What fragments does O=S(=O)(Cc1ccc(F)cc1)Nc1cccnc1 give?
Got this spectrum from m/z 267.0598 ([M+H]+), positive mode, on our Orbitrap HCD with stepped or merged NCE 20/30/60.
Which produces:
Large, > 30 %: 94.0523	109.0446	203.0980
Medium, 5–30 %: 67.0414	183.0918	267.0602
Small, ≤ 5 %: 80.0493	82.0649	83.0289	95.0601	182.0839
